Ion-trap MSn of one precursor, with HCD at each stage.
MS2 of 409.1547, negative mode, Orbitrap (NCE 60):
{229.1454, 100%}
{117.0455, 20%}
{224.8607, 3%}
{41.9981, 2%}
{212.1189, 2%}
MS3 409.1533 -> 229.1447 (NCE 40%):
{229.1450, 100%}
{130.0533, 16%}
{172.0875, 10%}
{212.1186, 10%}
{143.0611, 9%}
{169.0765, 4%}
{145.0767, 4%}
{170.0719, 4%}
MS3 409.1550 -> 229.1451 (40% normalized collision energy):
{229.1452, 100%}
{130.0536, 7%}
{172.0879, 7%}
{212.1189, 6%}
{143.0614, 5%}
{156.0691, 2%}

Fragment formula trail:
C21H22ClN6O- -(C8H5ClN2O)-> C13H17N4-
C21H22ClN6O- -(C8H5ClN2O)-> C13H17N4-
adduct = [M+Cl]-
formula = C21H22N6O
class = N-phenylureas
smiles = C(#N)c1ccc(NC(=O)NC2CCN(C)C(c3nc4ccccc4[nH]3)C2)cc1
name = Glasdegib
